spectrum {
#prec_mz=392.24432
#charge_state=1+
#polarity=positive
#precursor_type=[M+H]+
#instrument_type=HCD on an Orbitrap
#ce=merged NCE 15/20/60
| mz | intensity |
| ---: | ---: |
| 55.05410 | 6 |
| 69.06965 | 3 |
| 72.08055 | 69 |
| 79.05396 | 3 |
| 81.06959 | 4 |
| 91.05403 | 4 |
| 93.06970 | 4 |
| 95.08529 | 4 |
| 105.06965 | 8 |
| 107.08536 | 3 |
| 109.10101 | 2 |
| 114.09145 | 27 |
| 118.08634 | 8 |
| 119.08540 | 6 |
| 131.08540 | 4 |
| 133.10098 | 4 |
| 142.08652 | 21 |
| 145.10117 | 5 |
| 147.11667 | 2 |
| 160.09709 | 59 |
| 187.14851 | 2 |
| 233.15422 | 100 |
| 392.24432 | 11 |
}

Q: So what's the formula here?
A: C22H33NO5
Q: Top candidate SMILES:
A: CC(=O)NC(C(=O)OC1CCC(C)(C)C2CC=C3C(=O)OCC3C12C)C(C)C
Q: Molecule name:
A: Berkedrimane A
Q: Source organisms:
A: Penicillium solitum
